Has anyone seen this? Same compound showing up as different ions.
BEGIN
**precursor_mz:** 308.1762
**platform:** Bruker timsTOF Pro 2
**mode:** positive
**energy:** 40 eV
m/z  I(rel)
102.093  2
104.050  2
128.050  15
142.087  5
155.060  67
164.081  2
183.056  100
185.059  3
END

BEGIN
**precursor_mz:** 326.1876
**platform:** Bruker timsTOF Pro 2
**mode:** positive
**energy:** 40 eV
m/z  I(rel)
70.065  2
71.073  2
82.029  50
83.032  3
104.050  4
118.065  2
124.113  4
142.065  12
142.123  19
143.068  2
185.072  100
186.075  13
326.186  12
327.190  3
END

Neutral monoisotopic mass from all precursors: 325.1795 from 308.1762 as [M+H-H2O]+, 325.1803 from 326.1876 as [M+H]+.
Deduce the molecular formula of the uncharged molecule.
C19H23N3O2
Which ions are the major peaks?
from the [M+H-H2O]+ precursor, 185.059 C10H7N3O+; 183.056 C11H7N2O+; 155.060 C10H7N2+
Give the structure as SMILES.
CC1(C)CN(C(=O)c2cnc(-c3ccccc3)nc2)CC(C)(C)O1
